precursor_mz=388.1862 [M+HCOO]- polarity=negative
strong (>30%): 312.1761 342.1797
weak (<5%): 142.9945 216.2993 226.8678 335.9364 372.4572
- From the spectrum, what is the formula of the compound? C19H25N3O3
- Determine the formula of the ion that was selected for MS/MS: C20H26N3O5-
- Putative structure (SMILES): C(NC(=O)CNc1ccc(C#N)cc1)(C1CC1)C1(CO)CCOCC1
- Instrument: Bruker timsTOF Pro 2
- CE: stepped 20/40/60 eV
- Collision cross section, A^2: 281.9
